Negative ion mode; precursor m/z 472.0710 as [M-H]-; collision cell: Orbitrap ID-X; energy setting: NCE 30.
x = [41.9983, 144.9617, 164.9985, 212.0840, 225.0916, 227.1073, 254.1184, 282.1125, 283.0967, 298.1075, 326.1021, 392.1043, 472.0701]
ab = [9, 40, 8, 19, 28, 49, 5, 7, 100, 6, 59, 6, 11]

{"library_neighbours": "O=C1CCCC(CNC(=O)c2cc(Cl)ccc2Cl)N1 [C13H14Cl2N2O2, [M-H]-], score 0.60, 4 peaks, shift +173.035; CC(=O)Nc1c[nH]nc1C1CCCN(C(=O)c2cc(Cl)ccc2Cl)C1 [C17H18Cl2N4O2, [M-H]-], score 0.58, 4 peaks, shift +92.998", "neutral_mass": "473.0797", "formula": "C24H21Cl2NO5", "fragments": "326.1021 C18H16NO5-; 283.0967 C17H15O4-; 227.1073 C15H15O2-; 225.0916 C15H13O2-; 144.9617 C6H3Cl2-", "rdbe": "14", "class": "Carboxylic acids and derivatives / Amino acids, peptides, and analogues", "smiles": "COc1cccc(OC)c1-c1ccc(CC(NC(=O)c2c(Cl)cccc2Cl)C(=O)O)cc1"}
